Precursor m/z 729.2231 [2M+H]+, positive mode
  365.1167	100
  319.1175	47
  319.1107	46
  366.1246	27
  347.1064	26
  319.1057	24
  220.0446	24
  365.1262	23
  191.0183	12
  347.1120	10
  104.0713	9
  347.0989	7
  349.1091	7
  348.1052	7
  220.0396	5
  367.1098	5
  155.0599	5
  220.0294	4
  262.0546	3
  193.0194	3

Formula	C17H20N2O5S
Fragments	365.1167 C17H21N2O5S+; 104.0713 C4H10NO2+
Rdbe	9
Smiles	S(=O)(=O)(NCCC(=O)NC(C)(C)C(=O)O)c1ccc2ccccc2c1
Name	2-methyl-2-[3-(naphthalene-2-sulfonamido)propanamido]propanoic acid
Instrument	Bruker timsTOF Pro 2
Collision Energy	20/40/60 eV combined
